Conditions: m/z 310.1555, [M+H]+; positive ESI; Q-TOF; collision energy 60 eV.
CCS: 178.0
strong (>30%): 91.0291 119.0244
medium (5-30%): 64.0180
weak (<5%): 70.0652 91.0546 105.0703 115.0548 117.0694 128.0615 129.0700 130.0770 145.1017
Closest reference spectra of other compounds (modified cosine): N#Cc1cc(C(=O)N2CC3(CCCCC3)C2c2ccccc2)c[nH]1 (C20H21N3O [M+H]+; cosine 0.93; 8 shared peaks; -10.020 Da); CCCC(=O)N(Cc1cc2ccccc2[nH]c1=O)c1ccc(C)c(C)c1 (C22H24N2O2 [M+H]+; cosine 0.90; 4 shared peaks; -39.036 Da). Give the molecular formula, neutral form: C18H19N3O2. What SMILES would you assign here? N#Cc1cc(C(=O)N2CCC(c3ccccc3)C(CO)C2)c[nH]1.
